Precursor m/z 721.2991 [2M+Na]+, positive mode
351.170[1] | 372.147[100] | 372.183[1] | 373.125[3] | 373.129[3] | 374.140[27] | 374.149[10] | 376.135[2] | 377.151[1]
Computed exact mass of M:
349.1557
State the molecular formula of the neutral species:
C18H24ClN3O2
Any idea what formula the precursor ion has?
C36H48Cl2N6NaO4+
Instrument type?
Bruker timsTOF Pro 2
CE:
40 eV
CCS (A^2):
273.2
